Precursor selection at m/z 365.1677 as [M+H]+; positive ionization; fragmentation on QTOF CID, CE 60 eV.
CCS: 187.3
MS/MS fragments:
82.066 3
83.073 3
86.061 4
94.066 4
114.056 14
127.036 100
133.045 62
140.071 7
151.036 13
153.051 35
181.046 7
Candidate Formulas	C19H22F2N2O3 (+1.6 ppm), C14H25FN4O4S (+6.5 ppm), C13H27ClF2N2O5 (+7.6 ppm); 76 CHNOPSFCl formulas within 10 ppm
Formula	C19H22F2N2O3
Fragments	181.046 C10H7F2O+, 153.051 C9H7F2+, 151.036 C9H5F2+, 140.071 C7H10NO2+, 133.045 C9H6F+, 127.036 C7H5F2+, 114.056 C5H8NO2+, 86.061 C4H8NO+
Smiles	O=C(NC1CCN(C2CCOC2=O)CC1)C1CC1c1c(F)cccc1F
